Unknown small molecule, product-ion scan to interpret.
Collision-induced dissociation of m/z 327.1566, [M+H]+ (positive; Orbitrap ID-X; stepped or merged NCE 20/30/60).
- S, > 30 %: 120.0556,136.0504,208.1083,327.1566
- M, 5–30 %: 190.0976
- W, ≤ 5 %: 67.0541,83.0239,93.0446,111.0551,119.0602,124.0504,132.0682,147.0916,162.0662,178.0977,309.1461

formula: C16H18N6O2
groups: amide, imidazole, pyrazole
smiles: n1ccn2ccnc(C(=O)Nc3cc(C4CCCOC4)nn3C)c12
